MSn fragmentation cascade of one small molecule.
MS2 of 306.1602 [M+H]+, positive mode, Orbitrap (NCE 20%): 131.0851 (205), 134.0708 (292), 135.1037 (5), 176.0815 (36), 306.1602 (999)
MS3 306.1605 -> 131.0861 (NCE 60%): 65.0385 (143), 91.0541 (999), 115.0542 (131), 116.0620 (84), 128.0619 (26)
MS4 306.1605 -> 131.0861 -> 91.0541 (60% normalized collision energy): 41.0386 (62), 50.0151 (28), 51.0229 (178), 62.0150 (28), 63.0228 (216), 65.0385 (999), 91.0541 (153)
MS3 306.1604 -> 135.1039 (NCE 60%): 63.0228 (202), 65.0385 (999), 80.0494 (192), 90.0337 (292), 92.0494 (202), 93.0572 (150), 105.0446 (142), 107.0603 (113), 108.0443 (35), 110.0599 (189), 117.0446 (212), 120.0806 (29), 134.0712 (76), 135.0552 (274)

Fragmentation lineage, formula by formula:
C19H20N3O+ -(C9H9N3O)-> C10H11+ -(C3H4)-> C7H7+
- Formula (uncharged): C19H19N3O
- Structure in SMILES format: Cc1cccnc1-c1noc(CC2CCCc3ccccc32)n1
